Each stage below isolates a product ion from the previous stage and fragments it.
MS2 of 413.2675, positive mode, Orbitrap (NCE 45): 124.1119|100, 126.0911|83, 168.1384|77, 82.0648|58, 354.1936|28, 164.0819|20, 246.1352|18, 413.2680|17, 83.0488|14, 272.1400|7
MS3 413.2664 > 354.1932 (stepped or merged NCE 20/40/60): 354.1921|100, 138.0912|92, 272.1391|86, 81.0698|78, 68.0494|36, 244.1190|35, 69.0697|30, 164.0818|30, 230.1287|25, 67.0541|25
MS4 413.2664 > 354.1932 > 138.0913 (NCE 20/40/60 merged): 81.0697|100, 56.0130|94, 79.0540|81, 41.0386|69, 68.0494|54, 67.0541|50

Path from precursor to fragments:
C22H33N6O2+ -(C3H9N)-> C19H24N5O2+ -(C11H12N4O)-> C8H12NO+
Question: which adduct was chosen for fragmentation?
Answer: [M+H]+
Question: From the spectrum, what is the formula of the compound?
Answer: C22H32N6O2
Question: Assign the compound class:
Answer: Piperidines
Question: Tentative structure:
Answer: CC(C)N1CCC(CC(=O)N2CCc3c(c(-c4nc(C5CC5)no4)nn3C)C2)CC1
